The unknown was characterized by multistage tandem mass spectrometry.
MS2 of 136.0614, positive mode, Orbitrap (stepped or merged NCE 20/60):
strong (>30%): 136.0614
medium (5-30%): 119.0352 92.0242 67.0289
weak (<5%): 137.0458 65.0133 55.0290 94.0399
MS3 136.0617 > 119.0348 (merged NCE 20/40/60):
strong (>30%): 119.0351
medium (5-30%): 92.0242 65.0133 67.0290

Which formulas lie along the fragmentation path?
C5H6N5+ -(H3N)-> C5H3N4+
1. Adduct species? [M+H]+
2. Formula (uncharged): C5H5N5
3. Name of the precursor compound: adenine
4. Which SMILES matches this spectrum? Nc1ncnc2nc[nH]c12
